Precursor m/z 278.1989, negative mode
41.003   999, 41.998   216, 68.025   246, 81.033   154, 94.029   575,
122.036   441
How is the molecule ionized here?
[M-H]-
State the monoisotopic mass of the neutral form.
279.2059
Possible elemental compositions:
C14H25N5O (+1.0 ppm), C11H26FN5O2 (-3.1 ppm), C12H30N3O2P (-5.0 ppm)
So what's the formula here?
C14H25N5O
Which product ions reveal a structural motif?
41.998 = cyanate
Functional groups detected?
amide, tertiary amine, piperazine
Structure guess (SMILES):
CC(C)CC1CN(C)CCN1C(=O)CCc1cn[nH]n1
Instrument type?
Orbitrap ID-X
Which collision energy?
60% (normalized)
